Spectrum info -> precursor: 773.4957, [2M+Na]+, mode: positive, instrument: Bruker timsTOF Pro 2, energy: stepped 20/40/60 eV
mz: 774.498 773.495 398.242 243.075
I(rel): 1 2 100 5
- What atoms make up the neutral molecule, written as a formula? C21H33N3O3
- Output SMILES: COCC(=O)Nc1cccc(CNC(=O)N2CCC(C)(C)CC(C)(C)C2)c1
